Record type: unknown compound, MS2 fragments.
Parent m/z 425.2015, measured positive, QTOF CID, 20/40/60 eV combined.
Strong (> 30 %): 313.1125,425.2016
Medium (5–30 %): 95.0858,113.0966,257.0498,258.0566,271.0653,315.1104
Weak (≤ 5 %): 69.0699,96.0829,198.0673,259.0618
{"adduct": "[M+H]+", "neutral_mass": "424.1933", "formula": "C23H28N4O2S", "rdbe": "12", "smiles": "CC(Sc1nc2nn(-c3ccccc3)c(=O)c-2c2n1CCCCC2)C1CCOCC1"}
